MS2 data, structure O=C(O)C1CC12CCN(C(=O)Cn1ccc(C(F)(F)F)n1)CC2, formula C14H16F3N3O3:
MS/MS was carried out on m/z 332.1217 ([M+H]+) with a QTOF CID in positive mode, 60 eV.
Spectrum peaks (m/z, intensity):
77.0389 72 C6H5+
79.0544 17 C6H7+
91.0544 46 C7H7+
93.0703 22 C7H9+
99.0357 20 C4H4FN2+
101.0201 31
129.0261 15 C5H3F2N2+
149.0326 100 C5H4F3N2+
